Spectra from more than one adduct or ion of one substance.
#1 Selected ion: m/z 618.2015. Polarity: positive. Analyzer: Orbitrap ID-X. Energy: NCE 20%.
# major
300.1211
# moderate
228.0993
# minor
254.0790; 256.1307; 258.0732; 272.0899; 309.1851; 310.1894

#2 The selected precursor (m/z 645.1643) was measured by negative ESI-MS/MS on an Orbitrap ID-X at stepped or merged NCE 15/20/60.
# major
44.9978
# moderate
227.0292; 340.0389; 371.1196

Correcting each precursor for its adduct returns 600.1677 from 618.2015 as [M+NH4]+; 600.1661 from 645.1643 as [M+HCOO]-.
1. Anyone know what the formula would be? C26H25F9N2O4
2. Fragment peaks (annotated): from the [M+HCOO]- precursor, 44.9978 CHO2-
3. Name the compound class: Quinolines and derivatives / Hydroquinolines
4. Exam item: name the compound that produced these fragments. Torcetrapib
5. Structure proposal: CCOC(=O)N1c2ccc(C(F)(F)F)cc2C(N(Cc2cc(C(F)(F)F)cc(C(F)(F)F)c2)C(=O)OC)CC1CC
